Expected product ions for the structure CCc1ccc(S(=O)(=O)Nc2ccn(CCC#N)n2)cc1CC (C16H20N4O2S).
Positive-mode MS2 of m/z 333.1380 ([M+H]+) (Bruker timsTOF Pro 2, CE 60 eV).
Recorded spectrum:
  Ion m/z  Relative Annotation
-----------------------------
  69.0445        11   C3H5N2+
  77.0385        33     C6H5+
  79.0541        31
  83.0478        12
  91.0545        34     C7H7+
  94.0402        17   C4H4N3+
  96.0559       100   C4H6N3+
 103.0545        20     C8H7+
 105.0701        69     C8H9+
 135.0668        23   C6H7N4+
 136.0737        12
 170.0722        11
 172.0978        10
 183.0793        13
 184.0862        10
 198.1022        27
